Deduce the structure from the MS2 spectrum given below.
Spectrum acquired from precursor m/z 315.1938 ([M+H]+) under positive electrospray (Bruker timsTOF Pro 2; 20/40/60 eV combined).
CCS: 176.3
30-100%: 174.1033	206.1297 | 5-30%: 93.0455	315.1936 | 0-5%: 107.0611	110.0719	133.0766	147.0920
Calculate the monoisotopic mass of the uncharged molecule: 314.1855
State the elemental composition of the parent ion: C16H23N6O+
What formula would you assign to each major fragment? 206.1297 C11H16N3O+; 174.1033 C10H12N3+; 147.0920 C9H11N2+; 110.0719 C5H8N3+; 93.0455 C5H5N2+
How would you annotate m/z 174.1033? C10H12N3+
Loss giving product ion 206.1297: C5H7N3
Give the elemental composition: C16H22N6O
Double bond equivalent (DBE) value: 9
Substructures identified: methoxy; aniline nitrogen; pyrrolidine; pyrimidine
What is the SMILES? COC1CC(c2nnc3n2CCC3)N(c2ncc(C)c(C)n2)C1
